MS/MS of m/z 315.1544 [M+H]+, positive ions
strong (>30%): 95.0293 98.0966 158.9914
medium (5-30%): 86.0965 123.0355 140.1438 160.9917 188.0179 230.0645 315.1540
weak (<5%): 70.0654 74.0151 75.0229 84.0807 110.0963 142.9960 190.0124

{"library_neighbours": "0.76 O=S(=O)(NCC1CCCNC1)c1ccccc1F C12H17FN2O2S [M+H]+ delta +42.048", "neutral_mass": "314.1464", "formula": "C15H23FN2O2S", "fragments": "158.9914 C6H4FO2S+, 98.0966 C6H12N+, 95.0293 C6H4F+", "diagnostic_ions": "84.0807 = tetrahydropyridinium (piperidine type)", "smiles": "CC(CNS(=O)(=O)c1ccc(F)cc1)CN1CCCCC1", "instrument": "Bruker timsTOF Pro 2", "collision_energy": "40 eV", "ccs": "169.0"}
